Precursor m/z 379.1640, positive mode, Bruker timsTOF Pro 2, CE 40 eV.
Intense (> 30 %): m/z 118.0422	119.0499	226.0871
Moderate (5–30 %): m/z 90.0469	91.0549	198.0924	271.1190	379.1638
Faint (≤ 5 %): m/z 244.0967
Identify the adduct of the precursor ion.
[M+H]+
Neutral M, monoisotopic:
378.1555
Which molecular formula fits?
C20H21F3N2O2
MS2 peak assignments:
226.0871 C14H12NO2+, 90.0469 C7H6+
What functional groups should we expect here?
amide; benzene ring; pyridine; piperidine; trifluoromethyl
Putative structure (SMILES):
Cc1ccc(OCc2cccc(C(=O)N3CCC(C(F)(F)F)CC3)c2)cn1
